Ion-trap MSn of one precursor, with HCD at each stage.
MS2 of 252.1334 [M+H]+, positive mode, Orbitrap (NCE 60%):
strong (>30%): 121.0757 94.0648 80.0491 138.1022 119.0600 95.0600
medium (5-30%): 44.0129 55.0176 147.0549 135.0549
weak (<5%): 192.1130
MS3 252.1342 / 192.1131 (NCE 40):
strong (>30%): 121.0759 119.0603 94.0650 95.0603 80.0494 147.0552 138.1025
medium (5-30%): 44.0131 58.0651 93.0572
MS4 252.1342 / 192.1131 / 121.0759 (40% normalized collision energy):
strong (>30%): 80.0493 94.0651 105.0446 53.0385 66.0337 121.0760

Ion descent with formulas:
C12H18N3O3+, minus C2H4O2 gives C10H14N3O+, minus C3H5NO gives C7H9N2+
What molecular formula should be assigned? C12H17N3O3. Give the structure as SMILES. CCN1C(=O)CCC(C(=O)O)C1c1cnn(C)c1.
